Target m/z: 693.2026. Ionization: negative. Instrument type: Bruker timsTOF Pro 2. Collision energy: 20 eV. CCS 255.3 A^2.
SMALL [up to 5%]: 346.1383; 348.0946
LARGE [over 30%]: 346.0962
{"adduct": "[2M-H]-", "neutral_mass": "347.1037", "formula": "C17H18ClN3O3", "precursor_ion": "C34H35Cl2N6O6-", "fragments": "346.0962 C17H17ClN3O3-"}
